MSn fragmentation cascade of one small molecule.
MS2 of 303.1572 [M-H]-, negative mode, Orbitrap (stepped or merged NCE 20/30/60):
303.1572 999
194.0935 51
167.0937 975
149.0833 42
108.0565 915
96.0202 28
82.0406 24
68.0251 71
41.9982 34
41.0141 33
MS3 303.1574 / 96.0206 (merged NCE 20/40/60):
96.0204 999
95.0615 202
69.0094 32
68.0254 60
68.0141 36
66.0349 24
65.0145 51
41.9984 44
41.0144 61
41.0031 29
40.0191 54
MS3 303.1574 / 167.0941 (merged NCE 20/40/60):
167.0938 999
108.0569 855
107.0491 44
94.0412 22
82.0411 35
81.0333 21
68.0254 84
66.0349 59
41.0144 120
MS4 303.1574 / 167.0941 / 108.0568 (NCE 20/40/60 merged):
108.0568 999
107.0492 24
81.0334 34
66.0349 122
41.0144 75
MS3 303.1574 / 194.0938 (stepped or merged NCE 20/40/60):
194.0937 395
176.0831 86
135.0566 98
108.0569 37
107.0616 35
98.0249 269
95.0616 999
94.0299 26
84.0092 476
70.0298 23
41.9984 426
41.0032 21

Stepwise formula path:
C14H19N6O2-, minus C11H17N3O gives C3H2N3O-
C14H19N6O2-, minus C7H8N2O gives C7H11N4O-, minus C2H5NO gives C5H6N3-
C14H19N6O2-, minus C5H7N3 gives C9H12N3O2-
- State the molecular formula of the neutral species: C14H20N6O2
- Which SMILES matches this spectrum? Cc1cc(C)n(CC(=O)NCC2CCC(c3ncn[nH]3)O2)n1
